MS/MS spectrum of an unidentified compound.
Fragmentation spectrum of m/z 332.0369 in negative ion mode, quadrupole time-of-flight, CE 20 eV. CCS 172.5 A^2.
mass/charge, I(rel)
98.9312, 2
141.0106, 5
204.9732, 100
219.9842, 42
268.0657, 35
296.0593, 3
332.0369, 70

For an [M-H]- ion, the uncharged species has mass 332.0369 + 1.0073 = 333.0442 Da.
Accurate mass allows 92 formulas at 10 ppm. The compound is C13H16ClNO5S (+1.2 ppm, 6 rings plus double bonds).
So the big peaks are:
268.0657 C12H14NO4S-, loss of CHClO
219.9842 C7H7ClNO3S-, loss of C6H8O2
204.9732 C7H6ClO3S-, loss of C6H9NO2
141.0106 C7H6ClO-, loss of C6H9NO4S
Candidate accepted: C=C(C)CC(NS(=O)(=O)c1ccc(OC)cc1Cl)C(=O)O, C13H16ClNO5S.
